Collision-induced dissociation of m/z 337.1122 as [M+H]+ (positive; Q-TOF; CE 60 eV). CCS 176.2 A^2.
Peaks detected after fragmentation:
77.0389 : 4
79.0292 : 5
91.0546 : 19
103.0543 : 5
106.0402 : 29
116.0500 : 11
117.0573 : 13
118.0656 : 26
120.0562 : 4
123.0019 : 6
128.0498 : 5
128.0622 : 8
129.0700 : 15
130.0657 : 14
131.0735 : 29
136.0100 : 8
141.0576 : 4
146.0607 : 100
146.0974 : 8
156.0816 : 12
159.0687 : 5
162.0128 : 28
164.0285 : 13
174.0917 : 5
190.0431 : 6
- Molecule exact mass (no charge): 336.1045
- Report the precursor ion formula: C18H17N4OS+
- m/z 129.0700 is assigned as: C10H9+
- So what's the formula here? C18H16N4OS
- What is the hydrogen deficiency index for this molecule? 13
- Functional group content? amide, benzene ring, thiazole, pyrimidine
- Give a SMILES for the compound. Cc1cccc2c1N(C(=O)c1cnc(-c3ncccn3)s1)CCC2
